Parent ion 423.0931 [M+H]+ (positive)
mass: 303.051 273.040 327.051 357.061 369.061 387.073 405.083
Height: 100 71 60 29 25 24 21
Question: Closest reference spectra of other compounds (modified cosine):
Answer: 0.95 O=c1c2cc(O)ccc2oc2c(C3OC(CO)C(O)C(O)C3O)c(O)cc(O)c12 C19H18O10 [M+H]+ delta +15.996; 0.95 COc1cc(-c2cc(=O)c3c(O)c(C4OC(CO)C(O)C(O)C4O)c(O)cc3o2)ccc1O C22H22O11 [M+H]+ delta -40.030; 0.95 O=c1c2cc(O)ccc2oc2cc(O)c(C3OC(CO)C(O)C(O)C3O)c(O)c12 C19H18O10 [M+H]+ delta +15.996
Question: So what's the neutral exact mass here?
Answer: 422.0849
Question: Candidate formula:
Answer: C19H18O11
Question: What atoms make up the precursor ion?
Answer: C19H19O11+
Question: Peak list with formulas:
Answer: 327.051 C17H11O7+; 303.051 C15H11O7+; 273.040 C14H9O6+
Question: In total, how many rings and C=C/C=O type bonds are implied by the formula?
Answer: 11
Question: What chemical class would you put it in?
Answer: Organoheterocyclic compounds > Benzopyrans > 1-benzopyrans
Question: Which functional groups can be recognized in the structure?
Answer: phenol, alcohol, benzene ring
Question: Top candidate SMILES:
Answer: O=c1c2cc(O)c(O)cc2oc2cc(O)c(C3OC(CO)C(O)C(O)C3O)c(O)c12
Question: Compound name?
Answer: Mangiferin
Question: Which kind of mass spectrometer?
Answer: Orbitrap ID-X
Question: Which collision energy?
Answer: NCE 15
